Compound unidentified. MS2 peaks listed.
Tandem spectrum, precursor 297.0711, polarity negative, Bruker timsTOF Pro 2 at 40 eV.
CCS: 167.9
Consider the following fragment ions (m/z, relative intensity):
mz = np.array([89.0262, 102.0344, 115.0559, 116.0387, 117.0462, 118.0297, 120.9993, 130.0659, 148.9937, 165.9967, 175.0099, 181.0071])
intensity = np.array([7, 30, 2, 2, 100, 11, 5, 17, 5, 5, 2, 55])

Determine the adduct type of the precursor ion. [M-H]-. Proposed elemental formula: C16H14N2O2S. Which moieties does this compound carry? nitrile, sulfonamide, benzene ring. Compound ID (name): 3-cyano-N-(2,3-dihydro-1H-inden-1-yl)benzene-1-sulfonamide. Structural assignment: N#Cc1cccc(S(=O)(=O)NC2CCc3ccccc32)c1.
